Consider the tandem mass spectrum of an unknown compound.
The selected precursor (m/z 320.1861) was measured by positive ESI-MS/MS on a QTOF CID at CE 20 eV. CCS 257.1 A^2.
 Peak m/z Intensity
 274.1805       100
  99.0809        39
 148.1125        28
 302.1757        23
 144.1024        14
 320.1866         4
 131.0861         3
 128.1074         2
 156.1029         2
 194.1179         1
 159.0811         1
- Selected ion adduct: [M+H]+
- Monoisotopic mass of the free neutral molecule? 319.1784
- Best-matching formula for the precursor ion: C18H26NO4+
- Annotate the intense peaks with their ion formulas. 274.1805 C17H24NO2+, 148.1125 C10H14N+, 99.0809 C6H11O+
- Label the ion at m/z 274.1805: C17H24NO2+
- So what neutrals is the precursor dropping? CH2O2 (formic acid (or H2O + CO)) to 274.1805
- Molecular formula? C18H25NO4
- Anyone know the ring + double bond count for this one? 7
- Present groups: carboxylic acid; amide; benzene ring
- Exam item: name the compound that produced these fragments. 2-{[(3,5-dimethyloxolan-2-yl)formamido]methyl}-2-phenylbutanoic acid
- Structure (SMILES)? CCC(CNC(=O)C1OC(C)CC1C)(C(=O)O)c1ccccc1
